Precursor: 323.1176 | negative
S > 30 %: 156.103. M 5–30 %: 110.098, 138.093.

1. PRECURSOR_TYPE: [M-H]-
2. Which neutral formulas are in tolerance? C16H21ClN2O3 (+2.5 ppm), C11H22Cl2N6O (+5.1 ppm), C10H21F4N2O3P (+7.0 ppm), C9H17F5N4O3 (+8.6 ppm); 50 CHNOPSFCl formulas within 10 ppm
3. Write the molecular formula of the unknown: C16H21ClN2O3
4. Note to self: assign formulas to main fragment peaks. 156.103 C8H14NO2-, 138.093 C8H12NO-, 110.098 C7H12N-
5. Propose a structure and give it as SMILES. O=C(O)CCC1CCCCN1C(=O)NCc1cccc(Cl)c1
6. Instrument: Bruker timsTOF Pro 2
7. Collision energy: 40 eV
8. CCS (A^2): 181.2
